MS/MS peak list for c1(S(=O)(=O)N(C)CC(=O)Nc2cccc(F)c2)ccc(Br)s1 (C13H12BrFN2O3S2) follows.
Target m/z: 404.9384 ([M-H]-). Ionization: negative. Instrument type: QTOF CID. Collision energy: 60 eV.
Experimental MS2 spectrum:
{"ms2": [[78.9180,52,"Br-"],[80.9788,41,"C4HS-"],[94.9832,10],[148.0063,11],[160.9063,100,"C4H2BrS-"],[173.9696,39],[190.0108,3],[253.8971,4]]}
Collision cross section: 174.9
